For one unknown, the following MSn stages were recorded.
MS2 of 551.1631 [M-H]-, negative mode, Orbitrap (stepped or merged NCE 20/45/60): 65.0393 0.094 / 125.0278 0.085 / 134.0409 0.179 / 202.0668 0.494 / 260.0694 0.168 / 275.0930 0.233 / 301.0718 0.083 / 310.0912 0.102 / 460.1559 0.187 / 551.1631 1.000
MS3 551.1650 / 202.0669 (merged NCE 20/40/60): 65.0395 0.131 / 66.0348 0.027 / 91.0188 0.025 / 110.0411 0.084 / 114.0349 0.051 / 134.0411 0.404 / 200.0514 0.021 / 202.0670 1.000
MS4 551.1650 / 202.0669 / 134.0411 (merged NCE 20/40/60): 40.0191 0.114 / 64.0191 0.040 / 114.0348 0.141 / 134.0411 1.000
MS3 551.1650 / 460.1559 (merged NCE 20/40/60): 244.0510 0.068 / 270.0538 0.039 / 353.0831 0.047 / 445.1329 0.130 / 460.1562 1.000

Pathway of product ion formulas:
C30H21F2N6O3-, minus C18H12FN5O2 gives C12H9FNO-
formula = C30H22F2N6O3
class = Benzenoids > Benzene and substituted derivatives > Anilides
smiles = Cc1ccc(C(=O)Nc2ccc(Oc3cc4cnn(C)c4cc3-c3cn[nH]c3)c(F)c2)c(=O)n1-c1ccc(F)cc1
name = Merestinib
